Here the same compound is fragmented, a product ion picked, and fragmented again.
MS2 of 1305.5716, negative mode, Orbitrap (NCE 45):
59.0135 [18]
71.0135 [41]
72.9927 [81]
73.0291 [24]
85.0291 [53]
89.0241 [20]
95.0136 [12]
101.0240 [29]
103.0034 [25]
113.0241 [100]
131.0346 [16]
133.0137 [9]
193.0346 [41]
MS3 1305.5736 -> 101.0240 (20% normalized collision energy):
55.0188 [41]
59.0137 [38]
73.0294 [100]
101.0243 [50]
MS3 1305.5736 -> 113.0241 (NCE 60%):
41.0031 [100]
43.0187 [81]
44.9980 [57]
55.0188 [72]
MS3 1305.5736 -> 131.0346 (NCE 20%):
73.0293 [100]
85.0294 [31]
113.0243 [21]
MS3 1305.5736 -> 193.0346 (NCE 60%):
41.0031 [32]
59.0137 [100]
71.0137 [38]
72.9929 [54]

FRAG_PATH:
C61H93O30- -(C57H88O27)-> C4H5O3-
C61H93O30- -(C56H88O27)-> C5H5O3-
C61H93O30- -(C56H86O26)-> C5H7O4-
C61H93O30- -(C55H84O23)-> C6H9O7-
Adduct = [M-H]-
Formula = C61H94O30
Class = Lipids and lipid-like molecules > Prenol lipids > Terpene glycosides
Smiles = OC1(CO)COC(OC2C(OC(C)=O)C(C)OC(OC(=O)C34CCC(C)(C)CC3C3=CCC5C6(C)CC(O)C(OC7OC(C(=O)O)C(O)C(O)C7O)C(C)(C(=O)O)C6CCC5(C)C3(C)CC4)C2OC2OC(C)C(O)C(OC3OC(CO)C(O)C(O)C3O)C2O)C1O
Name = Herniariasaponin 7
